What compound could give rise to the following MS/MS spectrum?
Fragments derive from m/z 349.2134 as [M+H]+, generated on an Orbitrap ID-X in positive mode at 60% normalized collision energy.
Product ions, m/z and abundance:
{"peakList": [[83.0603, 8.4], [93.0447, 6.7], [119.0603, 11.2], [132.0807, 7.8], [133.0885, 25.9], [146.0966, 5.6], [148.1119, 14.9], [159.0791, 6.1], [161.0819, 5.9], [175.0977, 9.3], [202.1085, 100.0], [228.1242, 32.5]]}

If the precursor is [M+H]+, then M = 349.2134 - 1.0073 = 348.2061 Da.
Even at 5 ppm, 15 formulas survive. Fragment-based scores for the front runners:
C20H24N6 -0.3 ppm, 100%
C12H28N8O2S +1.5 ppm, 24%
C19H28N2O4 +3.5 ppm, 34%
C17H25FN6O -3.6 ppm, 100%
Coverage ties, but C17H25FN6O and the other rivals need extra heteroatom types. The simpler C20H24N6 is right (-0.3 ppm; RDBE 12).
Peak-by-peak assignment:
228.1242 C12H14N5+, loss of C8H11N
202.1085 C10H12N5+, loss of C10H13N
161.0819 C8H9N4+, loss of C12H16N2
148.1119 C10H14N+, loss of C10H11N5
146.0966 C10H12N+, loss of C10H13N5
133.0885 C9H11N+, loss of C11H14N5
132.0807 C9H10N+, loss of C11H15N5
119.0603 C7H7N2+, loss of C13H18N4
83.0603 C4H7N2+, loss of C16H18N4
ID: Cc1cnn(-c2cc(N3CCN(c4cccc(C)c4C)CC3)ncn2)c1  FORMULA: C20H24N6
